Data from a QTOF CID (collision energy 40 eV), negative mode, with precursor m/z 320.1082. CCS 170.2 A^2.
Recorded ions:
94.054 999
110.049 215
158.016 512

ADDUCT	[M-H]-
NEUTRAL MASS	321.1147
FORMULA	C15H19N3O3S
SMILES	Cc1ccc2c(c1)OC(C)CN2S(=O)(=O)c1c(C)n[nH]c1C
NAME	4-[(3,5-dimethyl-1H-pyrazol-4-yl)sulfonyl]-2,7-dimethyl-3,4-dihydro-2H-1,4-benzoxazine
